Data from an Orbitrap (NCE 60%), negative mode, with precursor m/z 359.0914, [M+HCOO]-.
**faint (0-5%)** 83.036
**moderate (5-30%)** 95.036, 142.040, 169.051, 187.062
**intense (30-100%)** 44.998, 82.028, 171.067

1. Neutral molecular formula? C16H15ClN4O
2. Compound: N-{2-[(3-chlorobenzyl)oxy]benzyl}-1H-1,2,4-triazol-3-amine
3. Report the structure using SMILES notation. Clc1cccc(COc2ccccc2CNc2ncn[nH]2)c1
